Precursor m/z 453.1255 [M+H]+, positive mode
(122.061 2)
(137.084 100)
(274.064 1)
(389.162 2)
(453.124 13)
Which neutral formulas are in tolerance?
C21H25ClN2O5S (+2.1 ppm), C14H28Cl2F2N6S2 (+4.5 ppm), C17H26ClF4O5P (+8.8 ppm), C29H18F2O3 (-9.2 ppm), C20H17ClF4N6 (+9.5 ppm); 329 CHNOPSFCl formulas within 10 ppm
Molecular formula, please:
C21H25ClN2O5S
Structure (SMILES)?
COc1ccccc1N(C)S(=O)(=O)c1ccc(Cl)c(C(=O)N2CCCC(CO)C2)c1
MS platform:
Bruker timsTOF Pro 2
Energy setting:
20 eV
Collision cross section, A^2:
198.8
